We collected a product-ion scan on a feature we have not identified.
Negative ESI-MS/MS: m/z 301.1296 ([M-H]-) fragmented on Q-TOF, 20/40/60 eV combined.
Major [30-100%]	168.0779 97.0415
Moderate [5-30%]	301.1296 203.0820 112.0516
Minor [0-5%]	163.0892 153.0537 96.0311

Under [M-H]-, neutral M equals 301.1296 + 1.0073 = 302.1369 Da.
Accurate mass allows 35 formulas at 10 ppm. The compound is C15H18N4O3 (-3.4 ppm, 9 rings plus double bonds).
Formulas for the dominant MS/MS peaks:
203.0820 C11H11N2O2-, loss of C4H6N2O
168.0779 C7H10N3O2-, loss of C8H7NO
112.0516 C4H6N3O-, loss of C11H11NO2
97.0415 C4H5N2O-, loss of C11H12N2O2
Rough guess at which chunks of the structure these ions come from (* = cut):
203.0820 *C(=O)CN(C)C(=O)C(N)c1ccccc1
168.0779 *N(C)CC(=O)Nc1cc(C)on1
97.0415 *Nc1cc(C)on1
Solution: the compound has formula C15H18N4O3 and SMILES Cc1cc(NC(=O)CN(C)C(=O)C(N)c2ccccc2)no1.
Alternative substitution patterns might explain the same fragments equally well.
